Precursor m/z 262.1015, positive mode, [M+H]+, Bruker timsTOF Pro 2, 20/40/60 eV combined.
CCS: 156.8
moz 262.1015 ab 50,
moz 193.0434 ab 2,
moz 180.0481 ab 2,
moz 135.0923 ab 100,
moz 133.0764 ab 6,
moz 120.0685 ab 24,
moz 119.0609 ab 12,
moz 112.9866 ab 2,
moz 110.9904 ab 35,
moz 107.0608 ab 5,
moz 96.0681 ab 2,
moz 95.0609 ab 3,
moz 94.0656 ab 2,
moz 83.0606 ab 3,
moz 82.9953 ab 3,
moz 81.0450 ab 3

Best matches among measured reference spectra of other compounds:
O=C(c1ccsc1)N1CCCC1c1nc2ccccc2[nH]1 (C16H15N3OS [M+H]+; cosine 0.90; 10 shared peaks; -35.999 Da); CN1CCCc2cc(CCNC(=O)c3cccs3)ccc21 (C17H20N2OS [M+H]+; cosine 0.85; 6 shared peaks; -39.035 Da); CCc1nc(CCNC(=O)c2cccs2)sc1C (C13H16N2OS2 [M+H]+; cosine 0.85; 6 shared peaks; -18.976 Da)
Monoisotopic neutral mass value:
261.0936
Possible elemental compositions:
C9H18ClF2NO3 (-0.4 ppm), C5H17ClFN7S (+1.4 ppm), C13H15N3OS (+2.5 ppm), C9H15N3O6 (-7.1 ppm); 24 CHNOPSFCl formulas within 10 ppm
Provide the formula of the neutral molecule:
C13H15N3OS
Can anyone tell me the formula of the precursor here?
C13H16N3OS+
Top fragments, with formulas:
135.0923 C8H11N2+, 133.0764 C8H9N2+, 120.0685 C7H8N2+, 119.0609 C7H7N2+, 110.9904 C5H3OS+, 107.0608 C6H7N2+
Substructures:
amide, pyrrolidine, thiophene, imidazole
Canonical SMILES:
Cn1ccnc1C1CCCN1C(=O)c1cccs1
